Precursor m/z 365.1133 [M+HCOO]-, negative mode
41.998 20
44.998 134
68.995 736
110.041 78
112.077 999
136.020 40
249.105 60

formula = C14H16F4N2O2
diagnostic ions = 41.998 = cyanate
smiles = c1(NC(=O)N2CCC(C(O)C(F)(F)F)CC2)cccc(F)c1
instrument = Orbitrap ID-X
collision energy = NCE 60
